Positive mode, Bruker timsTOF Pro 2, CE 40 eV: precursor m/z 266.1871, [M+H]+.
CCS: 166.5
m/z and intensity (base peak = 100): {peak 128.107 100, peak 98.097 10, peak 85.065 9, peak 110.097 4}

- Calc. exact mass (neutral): 265.1790
- Identify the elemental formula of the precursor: C14H24N3O2+
- Label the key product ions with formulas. 128.107 C7H14NO+, 98.097 C6H12N+, 85.065 C5H9O+
- Give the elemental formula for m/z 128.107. C7H14NO+
- Precursor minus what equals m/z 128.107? C7H10N2O
- Which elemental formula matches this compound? C14H23N3O2
- What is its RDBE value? 5
- List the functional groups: alcohol; tertiary amine; pyrrolidine
- Please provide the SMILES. CC1CN(Cc2nc(C3CCCC3)no2)CC1CO
